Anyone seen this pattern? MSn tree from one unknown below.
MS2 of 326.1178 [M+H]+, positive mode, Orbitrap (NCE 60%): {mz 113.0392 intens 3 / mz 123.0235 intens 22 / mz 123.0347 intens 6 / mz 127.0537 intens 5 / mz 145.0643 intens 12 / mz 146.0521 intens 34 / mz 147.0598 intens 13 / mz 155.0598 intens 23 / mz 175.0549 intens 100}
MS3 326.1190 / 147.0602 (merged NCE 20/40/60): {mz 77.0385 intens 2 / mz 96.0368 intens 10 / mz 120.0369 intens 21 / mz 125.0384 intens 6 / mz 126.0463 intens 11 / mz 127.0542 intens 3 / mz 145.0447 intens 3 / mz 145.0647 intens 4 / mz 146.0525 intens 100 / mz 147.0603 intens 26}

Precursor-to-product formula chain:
C19H17FNO3+, minus C9H9NO3 gives C10H8F+
Which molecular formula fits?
C19H16FNO3
Give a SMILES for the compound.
O=C(O)c1ccc(CNCc2ccc(-c3ccccc3F)o2)cc1
Can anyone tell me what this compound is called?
4-[({[5-(2-fluorophenyl)furan-2-yl]methyl}amino)methyl]benzoic acid
